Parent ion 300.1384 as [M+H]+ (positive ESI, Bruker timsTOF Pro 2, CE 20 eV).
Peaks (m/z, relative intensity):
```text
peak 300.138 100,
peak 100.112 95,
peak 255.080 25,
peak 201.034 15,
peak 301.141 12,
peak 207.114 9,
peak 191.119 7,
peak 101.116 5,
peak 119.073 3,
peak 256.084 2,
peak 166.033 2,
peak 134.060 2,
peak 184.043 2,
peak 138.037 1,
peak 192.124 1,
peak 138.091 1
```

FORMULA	C13H21N3O3S
SMILES	C=C(C)CN(CC)C(=O)c1cc(S(=O)(=O)N(C)C)c[nH]1
NAME	4-(dimethylsulfamoyl)-N-ethyl-N-(2-methylprop-2-en-1-yl)-1H-pyrrole-2-carboxamide
